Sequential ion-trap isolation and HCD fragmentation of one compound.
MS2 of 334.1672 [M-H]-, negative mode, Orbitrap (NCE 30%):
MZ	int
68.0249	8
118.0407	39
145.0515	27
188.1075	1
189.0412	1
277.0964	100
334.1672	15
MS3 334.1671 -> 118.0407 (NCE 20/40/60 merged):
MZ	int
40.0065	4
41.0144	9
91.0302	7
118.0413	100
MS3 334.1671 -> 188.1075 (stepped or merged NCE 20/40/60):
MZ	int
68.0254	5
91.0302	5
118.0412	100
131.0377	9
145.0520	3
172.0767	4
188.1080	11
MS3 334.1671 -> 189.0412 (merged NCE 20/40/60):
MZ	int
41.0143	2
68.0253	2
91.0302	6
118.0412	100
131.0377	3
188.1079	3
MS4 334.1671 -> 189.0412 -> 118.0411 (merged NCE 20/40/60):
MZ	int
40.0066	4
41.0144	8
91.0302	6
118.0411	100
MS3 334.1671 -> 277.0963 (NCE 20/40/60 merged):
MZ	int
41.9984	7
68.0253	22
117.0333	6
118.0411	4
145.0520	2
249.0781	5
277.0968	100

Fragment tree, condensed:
C19H20N5O- -(C7H6N4)-> C12H14NO-
C19H20N5O- -(C4H9)-> C15H11N5O-
FORMULA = C19H21N5O
SMILES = CC(C)(C)C(NC(=O)c1ccnc(-n2cncn2)c1)c1ccccc1
